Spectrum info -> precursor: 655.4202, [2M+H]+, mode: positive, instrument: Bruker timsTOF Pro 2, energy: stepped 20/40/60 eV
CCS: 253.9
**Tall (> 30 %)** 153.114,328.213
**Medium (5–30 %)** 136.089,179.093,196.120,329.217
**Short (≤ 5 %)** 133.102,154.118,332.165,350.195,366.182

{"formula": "C18H25N5O", "precursor_ion": "C36H51N10O2+", "name": "1-[1-(3,5-dimethylphenyl)ethyl]-3-({5H,6H,7H,8H-[1,2,4]triazolo[4,3-a]pyridin-3-yl}methyl)urea", "smiles": "C(=O)(NCc1nnc2n1CCCC2)NC(C)c1cc(C)cc(C)c1"}
